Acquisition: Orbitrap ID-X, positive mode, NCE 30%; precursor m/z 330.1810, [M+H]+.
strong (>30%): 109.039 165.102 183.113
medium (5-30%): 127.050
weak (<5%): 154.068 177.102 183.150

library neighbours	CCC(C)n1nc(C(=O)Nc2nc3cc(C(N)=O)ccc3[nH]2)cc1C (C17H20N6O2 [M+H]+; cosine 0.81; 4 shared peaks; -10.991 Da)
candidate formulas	C18H23N3O3 (-0.7 ppm), C14H27F3NO2P (+1.7 ppm), C11H23N9OS (-2.7 ppm); 17 CHNOPSFCl formulas within 5 ppm
formula	C18H23N3O3
precursor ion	C18H24N3O3+
fragments	165.102 C9H13N2O+; 109.039 C5H5N2O+
rdbe	9
smiles	CCC(C)n1nc(C(=O)N2CCOc3ccc(OC)cc32)cc1C
